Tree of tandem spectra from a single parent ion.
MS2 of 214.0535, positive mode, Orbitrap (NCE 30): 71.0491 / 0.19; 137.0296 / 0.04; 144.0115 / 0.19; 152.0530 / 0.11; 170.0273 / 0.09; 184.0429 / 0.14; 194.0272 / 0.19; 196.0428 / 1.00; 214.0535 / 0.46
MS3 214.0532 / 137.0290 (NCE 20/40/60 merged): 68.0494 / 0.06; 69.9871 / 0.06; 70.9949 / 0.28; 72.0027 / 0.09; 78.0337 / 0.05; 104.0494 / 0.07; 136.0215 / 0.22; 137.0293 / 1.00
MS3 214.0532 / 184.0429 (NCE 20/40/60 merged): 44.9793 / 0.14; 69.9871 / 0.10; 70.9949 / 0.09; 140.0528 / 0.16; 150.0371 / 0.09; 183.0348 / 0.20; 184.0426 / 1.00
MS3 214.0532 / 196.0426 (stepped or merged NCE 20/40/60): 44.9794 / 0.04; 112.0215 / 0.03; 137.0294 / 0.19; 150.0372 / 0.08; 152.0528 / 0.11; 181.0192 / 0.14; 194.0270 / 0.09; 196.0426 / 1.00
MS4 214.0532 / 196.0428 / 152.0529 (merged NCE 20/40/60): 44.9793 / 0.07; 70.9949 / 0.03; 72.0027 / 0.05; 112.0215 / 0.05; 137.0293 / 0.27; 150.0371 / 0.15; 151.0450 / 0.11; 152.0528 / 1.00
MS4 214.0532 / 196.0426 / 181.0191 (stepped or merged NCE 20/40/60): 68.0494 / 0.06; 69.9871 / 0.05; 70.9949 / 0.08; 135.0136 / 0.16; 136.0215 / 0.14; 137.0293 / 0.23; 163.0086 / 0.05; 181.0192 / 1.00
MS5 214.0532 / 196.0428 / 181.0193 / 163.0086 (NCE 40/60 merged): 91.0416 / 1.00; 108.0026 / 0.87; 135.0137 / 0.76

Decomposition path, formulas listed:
C9H12NO3S+, minus C2H5O3 gives C7H7NS+
C9H12NO3S+, minus CH2O gives C8H10NO2S+
C9H12NO3S+, minus H2O gives C9H10NO2S+, minus CO2 gives C8H10NS+
C9H12NO3S+, minus H2O gives C9H10NO2S+, minus CH3 gives C8H7NO2S+, minus H2O gives C8H5NOS+
{"adduct": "[M+H]+", "formula": "C9H11NO3S", "smiles": "Cc1nc(C2CCCO2)sc1C(=O)O"}
